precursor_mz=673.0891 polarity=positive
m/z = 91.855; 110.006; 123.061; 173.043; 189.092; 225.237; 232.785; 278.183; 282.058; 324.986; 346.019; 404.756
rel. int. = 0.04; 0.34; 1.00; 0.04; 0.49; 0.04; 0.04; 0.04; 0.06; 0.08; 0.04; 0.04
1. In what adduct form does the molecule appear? [2M+H]+
2. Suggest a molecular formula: C15H13FN2O2S2
3. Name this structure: 3-{[1-(2-fluorophenyl)ethanesulfinyl]methyl}-5-(thiophen-3-yl)-1,2,4-oxadiazole
4. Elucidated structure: CC(c1ccccc1F)S(=O)Cc1noc(-c2ccsc2)n1
5. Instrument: Bruker timsTOF Pro 2
6. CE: 60 eV
7. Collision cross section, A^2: 237.5
